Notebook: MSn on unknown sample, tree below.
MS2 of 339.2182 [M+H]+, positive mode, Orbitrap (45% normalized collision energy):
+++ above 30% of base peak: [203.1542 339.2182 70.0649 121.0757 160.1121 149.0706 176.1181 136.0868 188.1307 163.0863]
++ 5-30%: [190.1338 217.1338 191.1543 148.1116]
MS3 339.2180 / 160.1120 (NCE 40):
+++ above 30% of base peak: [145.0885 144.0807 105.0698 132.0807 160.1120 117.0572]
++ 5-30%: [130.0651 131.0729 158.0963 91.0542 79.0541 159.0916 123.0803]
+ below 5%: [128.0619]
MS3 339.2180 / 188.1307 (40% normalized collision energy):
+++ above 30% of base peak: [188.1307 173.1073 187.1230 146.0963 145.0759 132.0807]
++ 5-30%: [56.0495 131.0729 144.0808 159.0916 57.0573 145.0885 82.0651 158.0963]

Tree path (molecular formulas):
C20H27N4O+, minus C9H13N3O gives C11H14N+
C20H27N4O+, minus C8H11N2O gives C12H16N2+
Elemental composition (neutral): C20H26N4O. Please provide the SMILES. N1(C(=O)C2CCc3cncn3C2)CCN(c2cccc(C)c2C)CC1.
